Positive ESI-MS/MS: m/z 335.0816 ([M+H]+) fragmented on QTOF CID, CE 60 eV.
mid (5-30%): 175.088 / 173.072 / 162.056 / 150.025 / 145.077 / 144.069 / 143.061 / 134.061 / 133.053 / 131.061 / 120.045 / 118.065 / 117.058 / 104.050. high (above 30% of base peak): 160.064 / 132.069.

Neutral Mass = 334.0736
Formula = C14H14N4O4S
Rdbe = 10
Name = 3-({[1-(3-methoxyphenyl)-1H-imidazol-2-yl]sulfonyl}methyl)-5-methyl-1,2,4-oxadiazole
Smiles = COc1cccc(-n2ccnc2S(=O)(=O)Cc2noc(C)n2)c1
